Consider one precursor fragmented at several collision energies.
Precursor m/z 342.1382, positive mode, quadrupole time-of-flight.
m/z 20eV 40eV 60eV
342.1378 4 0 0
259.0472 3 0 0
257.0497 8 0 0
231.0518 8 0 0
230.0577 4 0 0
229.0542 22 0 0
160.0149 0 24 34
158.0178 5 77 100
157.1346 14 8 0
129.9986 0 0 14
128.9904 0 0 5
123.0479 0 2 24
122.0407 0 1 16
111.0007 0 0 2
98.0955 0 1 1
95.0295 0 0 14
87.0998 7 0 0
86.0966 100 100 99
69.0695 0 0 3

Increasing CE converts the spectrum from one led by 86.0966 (C5H12N+) to one led by 158.0178 (C7H6ClFN+).
adduct	[M+H]+
formula	C16H21ClFN3O2
smiles	CC(NC(=O)CNc1ccc(Cl)c(F)c1)C(=O)N1CCCCC1
name	2-[(4-chloro-3-fluorophenyl)amino]-N-[1-oxo-1-(piperidin-1-yl)propan-2-yl]acetamide
